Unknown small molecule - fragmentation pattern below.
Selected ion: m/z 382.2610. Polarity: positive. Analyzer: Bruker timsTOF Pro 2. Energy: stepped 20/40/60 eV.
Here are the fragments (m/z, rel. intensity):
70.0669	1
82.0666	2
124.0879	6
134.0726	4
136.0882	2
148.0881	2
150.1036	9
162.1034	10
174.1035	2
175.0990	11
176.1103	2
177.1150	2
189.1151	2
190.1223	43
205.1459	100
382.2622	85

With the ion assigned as [M+H]+, the free molecule has mass 382.2610 - 1.0073 = 381.2537.
Mass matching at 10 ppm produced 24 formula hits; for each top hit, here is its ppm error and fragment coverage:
C22H31N5O +2.3 ppm, 99%
C19H35N5OS -6.6 ppm, 100%
C22H36FNOS +9.3 ppm, 100%
Both C22H31N5O and C19H35N5OS annotate the same product ions, yet the formula is C22H31N5O (+2.3 ppm, RDBE 10).
Product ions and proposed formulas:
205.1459 C11H17N4+, loss of C11H15NO
190.1223 C12H16NO+, loss of C10H16N4
175.0990 C9H11N4+, loss of C13H21NO
162.1034 C9H12N3+, loss of C13H20N2O
150.1036 C8H12N3+, loss of C14H20N2O
134.0726 C7H8N3+, loss of C15H24N2O
124.0879 C6H10N3+, loss of C16H22N2O
Annotated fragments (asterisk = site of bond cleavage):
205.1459 *CN1CCN(c2cc(C3CC3)n[nH]2)CC1
190.1223 *CC(=O)N(Cc1ccccc1)C(C)C
124.0879 *N(*)c1cc(C2CC2)n[nH]1
The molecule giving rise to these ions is CC(C)N(Cc1ccccc1)C(=O)CN1CCN(c2cc(C3CC3)n[nH]2)CC1 (C22H31N5O).
